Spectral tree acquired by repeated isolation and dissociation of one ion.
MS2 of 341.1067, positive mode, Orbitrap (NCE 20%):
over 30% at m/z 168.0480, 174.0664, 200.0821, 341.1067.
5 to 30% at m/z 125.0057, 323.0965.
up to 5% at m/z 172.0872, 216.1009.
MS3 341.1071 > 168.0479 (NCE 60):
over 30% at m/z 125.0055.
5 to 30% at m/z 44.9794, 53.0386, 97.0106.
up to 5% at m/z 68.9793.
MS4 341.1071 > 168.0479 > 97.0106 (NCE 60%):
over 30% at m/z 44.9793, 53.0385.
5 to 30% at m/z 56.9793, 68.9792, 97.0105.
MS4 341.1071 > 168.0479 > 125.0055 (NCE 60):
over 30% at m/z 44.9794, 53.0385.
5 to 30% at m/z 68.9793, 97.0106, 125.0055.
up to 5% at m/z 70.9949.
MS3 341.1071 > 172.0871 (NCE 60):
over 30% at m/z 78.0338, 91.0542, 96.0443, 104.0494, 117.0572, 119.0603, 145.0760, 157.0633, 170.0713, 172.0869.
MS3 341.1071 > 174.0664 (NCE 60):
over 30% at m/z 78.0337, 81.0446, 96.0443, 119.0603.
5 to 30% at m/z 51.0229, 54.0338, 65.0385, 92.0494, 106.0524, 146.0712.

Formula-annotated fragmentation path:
C17H17N4O2S+ -(C9H7N3O)-> C8H10NOS+ -(C3H5NO)-> C5H5S+
C17H17N4O2S+ -(C9H7N3O)-> C8H10NOS+ -(C2H5N)-> C6H5OS+
C17H17N4O2S+ -(C7H7NO2S)-> C10H10N3+
C17H17N4O2S+ -(C8H9NOS)-> C9H8N3O+
Adduct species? [M+H]+. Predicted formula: C17H16N4O2S. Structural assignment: Cc1csc(C(=O)NCCn2ccn3nc(-c4ccco4)cc23)c1.
